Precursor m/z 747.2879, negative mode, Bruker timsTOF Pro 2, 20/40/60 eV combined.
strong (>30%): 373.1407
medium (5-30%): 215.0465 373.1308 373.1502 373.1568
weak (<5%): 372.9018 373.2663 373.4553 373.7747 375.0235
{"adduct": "[2M-H]-", "neutral_mass": "374.1467", "formula": "C18H17F3N6"}
